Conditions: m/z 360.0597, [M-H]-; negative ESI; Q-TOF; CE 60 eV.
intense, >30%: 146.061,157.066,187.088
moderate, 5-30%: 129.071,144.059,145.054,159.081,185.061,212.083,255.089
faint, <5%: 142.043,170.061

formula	C15H15N5O2S2
rdbe	11
groups	amide, phenol, thioether, benzene ring, pyrazole
smiles	CSc1nnc(NC(=O)c2cc(-c3cc(C)cc(C)c3O)n[nH]2)s1
